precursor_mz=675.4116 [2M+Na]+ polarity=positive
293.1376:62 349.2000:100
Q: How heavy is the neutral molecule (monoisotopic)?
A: 326.2107
Q: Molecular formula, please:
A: C19H26N4O
Q: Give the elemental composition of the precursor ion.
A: C38H52N8NaO2+
Q: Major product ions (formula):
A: 349.2000 C19H26N4NaO+; 293.1376 C15H18N4NaO+
Q: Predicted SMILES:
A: c1ccc(C2CCN(C(=O)c3ncn(C(C)(C)C)n3)CC2)c(C)c1
Q: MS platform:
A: Bruker timsTOF Pro 2
Q: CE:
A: 60 eV
Q: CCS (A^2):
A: 289.5
